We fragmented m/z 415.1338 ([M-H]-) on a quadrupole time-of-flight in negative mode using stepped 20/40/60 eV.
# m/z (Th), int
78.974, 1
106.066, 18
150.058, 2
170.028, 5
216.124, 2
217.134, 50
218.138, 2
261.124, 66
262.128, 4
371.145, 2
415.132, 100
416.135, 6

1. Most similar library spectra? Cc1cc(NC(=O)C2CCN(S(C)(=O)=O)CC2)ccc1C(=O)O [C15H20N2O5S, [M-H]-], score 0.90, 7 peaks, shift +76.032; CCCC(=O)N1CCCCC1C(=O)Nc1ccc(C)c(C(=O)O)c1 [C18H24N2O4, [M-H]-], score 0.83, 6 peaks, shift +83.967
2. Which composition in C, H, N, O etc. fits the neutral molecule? C21H24N2O5S
3. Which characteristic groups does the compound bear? carboxylic acid; amide; sulfonamide; benzene ring; piperidine
4. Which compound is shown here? 2-methyl-4-(1-phenylmethanesulfonylpiperidine-4-amido)benzoic acid
5. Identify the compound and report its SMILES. Cc1cc(NC(=O)C2CCN(S(=O)(=O)Cc3ccccc3)CC2)ccc1C(=O)O
